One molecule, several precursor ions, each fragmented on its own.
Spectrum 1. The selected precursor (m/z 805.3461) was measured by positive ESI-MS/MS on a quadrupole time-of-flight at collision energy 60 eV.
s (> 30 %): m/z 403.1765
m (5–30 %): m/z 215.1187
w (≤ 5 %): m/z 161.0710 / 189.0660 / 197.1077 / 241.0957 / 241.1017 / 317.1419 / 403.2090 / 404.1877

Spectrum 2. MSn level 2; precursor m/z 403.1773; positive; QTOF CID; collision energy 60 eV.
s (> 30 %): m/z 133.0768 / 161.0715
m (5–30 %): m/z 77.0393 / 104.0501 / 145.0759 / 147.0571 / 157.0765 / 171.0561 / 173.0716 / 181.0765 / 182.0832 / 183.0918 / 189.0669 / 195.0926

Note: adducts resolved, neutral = 402.1694 from 805.3461 as [2M+H]+; 402.1700 from 403.1773 as [M+H]+.
1. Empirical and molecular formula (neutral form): C23H22N4O3
2. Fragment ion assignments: from the [2M+H]+ precursor, 403.1765 C23H23N4O3+, 215.1187 C13H15N2O+
3. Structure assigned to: (2S,3S)-N-(2-oxo-1,2,3,4-tetrahydroquinolin-6-yl)-2-(1-phenyl-1H-pyrazol-4-yl)oxolane-3-carboxamide
4. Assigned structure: n1(-c2ccccc2)cc(C2OCCC2C(=O)Nc2ccc3c(c2)CCC(=O)N3)cn1
